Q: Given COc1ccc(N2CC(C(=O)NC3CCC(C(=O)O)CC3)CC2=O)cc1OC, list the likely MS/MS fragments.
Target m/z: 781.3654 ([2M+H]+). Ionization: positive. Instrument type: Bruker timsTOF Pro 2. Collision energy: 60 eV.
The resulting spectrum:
166.087=100 (C9H12NO2+)
180.103=3 (C10H14NO2+)
226.108=8 (C11H16NO4+)
265.119=4 (C13H17N2O4+)
345.181=12 (C19H25N2O4+)
373.176=8 (C20H25N2O5+)
391.188=25 (C20H27N2O6+)
